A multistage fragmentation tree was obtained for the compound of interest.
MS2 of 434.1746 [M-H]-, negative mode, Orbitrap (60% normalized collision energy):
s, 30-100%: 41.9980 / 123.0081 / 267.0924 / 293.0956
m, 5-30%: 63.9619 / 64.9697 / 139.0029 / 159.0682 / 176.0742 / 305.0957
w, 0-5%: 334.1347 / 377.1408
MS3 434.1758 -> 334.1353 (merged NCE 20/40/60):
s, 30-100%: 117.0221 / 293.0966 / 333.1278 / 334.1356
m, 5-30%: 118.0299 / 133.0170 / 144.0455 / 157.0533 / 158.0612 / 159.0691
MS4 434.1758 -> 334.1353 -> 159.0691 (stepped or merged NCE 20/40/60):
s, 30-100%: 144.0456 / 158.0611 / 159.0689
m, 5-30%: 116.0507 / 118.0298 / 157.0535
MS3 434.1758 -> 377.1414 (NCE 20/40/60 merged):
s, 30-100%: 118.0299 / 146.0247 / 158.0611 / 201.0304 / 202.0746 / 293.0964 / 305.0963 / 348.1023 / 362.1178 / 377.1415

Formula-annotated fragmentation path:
C21H28N3O5S- -(C4H6NO2)-> C17H22N2O3S-
{"formula": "C21H29N3O5S", "smiles": "CCc1noc(NC(C)=O)c1-c1ccc(OC)c(S(=O)(=O)NC2CCCCCC2)c1", "name": "N-{4-[3-(CYCLOHEPTYLSULFAMOYL)-4-METHOXYPHENYL]-3-ETHYL-1,2-OXAZOL-5-YL}ACETAMIDE"}
